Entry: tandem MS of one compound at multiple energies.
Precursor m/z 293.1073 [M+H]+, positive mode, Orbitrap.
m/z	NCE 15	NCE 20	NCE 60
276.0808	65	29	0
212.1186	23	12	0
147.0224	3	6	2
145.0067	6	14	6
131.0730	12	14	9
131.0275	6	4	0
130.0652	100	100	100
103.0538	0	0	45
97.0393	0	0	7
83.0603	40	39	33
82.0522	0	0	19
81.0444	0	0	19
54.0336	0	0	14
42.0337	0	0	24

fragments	276.0808 C13H14N3O2S+; 145.0067 C4H5N2O2S+; 131.0730 C9H9N+; 130.0652 C9H8N+; 103.0538 C8H7+; 83.0603 C4H7N2+; 82.0522 C4H6N2+; 81.0444 C4H5N2+
formula	C13H16N4O2S
smiles	Cn1cnc(S(=O)(=O)NC2Cc3ccccc3C2N)c1
